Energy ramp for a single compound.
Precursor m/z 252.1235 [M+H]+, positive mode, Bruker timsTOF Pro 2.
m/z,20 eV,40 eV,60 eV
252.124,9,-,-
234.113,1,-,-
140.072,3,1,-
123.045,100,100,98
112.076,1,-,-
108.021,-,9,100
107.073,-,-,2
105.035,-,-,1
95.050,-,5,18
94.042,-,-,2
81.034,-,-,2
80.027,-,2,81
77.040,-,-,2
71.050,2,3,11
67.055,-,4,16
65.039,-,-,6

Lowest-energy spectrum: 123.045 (C7H7O2+) on top. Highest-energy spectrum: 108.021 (C6H4O2+) on top.
1. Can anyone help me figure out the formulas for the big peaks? 123.045 C7H7O2+; 108.021 C6H4O2+; 95.050 C6H7O+; 80.027 C5H4O+; 71.050 C4H7O+; 67.055 C5H7+
2. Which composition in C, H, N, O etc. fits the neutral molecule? C13H17NO4
3. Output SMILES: CCc1occc1C(=O)NC1CC(CC(=O)O)C1
